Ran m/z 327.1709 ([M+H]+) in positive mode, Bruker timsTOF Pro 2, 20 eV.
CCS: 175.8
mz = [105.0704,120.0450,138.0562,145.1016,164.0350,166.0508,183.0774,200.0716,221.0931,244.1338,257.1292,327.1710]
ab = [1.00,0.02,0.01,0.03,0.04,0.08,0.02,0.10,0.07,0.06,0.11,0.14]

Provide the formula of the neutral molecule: C19H22N2O3
Structural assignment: Cc1cccc(CN(C(=O)c2ncoc2C2CCCO2)C2CC2)c1
Any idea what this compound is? N-cyclopropyl-N-[(3-methylphenyl)methyl]-5-(oxolan-2-yl)-1,3-oxazole-4-carboxamide
